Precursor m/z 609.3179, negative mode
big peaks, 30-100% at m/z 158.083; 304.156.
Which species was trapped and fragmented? [2M-H]-. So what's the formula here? C17H23NO4. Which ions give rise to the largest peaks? 304.156 C17H22NO4-, 158.083 C7H12NO3-. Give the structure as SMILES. Cc1ccc(C)c(CC(=O)N(CC(=O)O)C2CCOCC2)c1. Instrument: Bruker timsTOF Pro 2. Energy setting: stepped 20/40/60 eV. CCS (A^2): 249.2.
